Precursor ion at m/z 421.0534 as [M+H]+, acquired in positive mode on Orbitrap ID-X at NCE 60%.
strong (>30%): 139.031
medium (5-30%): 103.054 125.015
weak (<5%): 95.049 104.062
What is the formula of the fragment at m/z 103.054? C8H7+. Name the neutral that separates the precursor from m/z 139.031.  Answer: C12H11ClN2O2S. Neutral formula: C20H18Cl2N2O2S. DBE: 12. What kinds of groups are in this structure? tertiary amine, nitro, benzene ring, thiophene, aryl chloride. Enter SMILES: Cc1cc(Cl)ccc1CN(Cc1ccc(Cl)cc1)Cc1ccc([N+](=O)[O-])s1.
